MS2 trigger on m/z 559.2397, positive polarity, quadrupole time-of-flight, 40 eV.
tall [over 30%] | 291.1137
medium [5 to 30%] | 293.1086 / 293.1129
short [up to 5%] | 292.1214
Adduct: [2M+Na]+
Formula: C13H20N2O2S
